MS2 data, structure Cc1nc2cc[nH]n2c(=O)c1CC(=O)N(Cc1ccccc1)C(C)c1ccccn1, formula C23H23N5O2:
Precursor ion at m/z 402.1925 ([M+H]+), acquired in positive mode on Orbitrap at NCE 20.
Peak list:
# +++ >30%
213.139
# ++ 5-30%
402.193 280.109 252.113 190.061 162.066 106.065
# + <5%
297.135
